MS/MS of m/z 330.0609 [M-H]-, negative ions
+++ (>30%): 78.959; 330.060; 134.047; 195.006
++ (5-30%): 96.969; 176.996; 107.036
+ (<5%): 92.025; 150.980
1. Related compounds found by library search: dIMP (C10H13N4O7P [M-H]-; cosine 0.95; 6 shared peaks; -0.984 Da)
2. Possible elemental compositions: C10H14N5O6P (0.0 ppm), C10H20ClFN3O2PS (-1.4 ppm), C8H15ClFN5O6 (-4.0 ppm); 39 CHNOPSFCl formulas within 5 ppm
3. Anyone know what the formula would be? C10H14N5O6P
4. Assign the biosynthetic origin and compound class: Carbohydrates; Nucleosides; Purine nucleos(t)ides
5. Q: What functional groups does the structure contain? alcohol, phosphate, imidazole, pyrimidine
6. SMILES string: Nc1ncnc2c1ncn2C1CC(O)C(COP(=O)(O)O)O1
7. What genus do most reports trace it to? Homo
8. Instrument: Orbitrap ID-X
9. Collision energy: NCE 20/30/60 merged
